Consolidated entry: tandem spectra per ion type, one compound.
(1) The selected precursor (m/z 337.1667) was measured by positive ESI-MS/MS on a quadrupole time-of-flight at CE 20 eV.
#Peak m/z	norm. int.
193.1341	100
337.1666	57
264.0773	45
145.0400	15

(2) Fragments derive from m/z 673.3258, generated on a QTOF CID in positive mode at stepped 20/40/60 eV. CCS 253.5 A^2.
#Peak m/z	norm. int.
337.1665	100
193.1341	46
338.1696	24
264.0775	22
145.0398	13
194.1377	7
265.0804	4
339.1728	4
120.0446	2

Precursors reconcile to 336.1594 from 337.1667 as [M+H]+; 336.1593 from 673.3258 as [2M+H]+.
1. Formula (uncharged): C19H20N4O2
2. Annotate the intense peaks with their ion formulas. from the [2M+H]+ precursor, 337.1665 C19H21N4O2+; 264.0775 C15H10N3O2+; 193.1341 C11H17N2O+; 145.0398 C8H5N2O+
3. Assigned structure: CCN(CC)C(=O)c1cccc(NC(=O)c2n[nH]c3ccccc23)c1
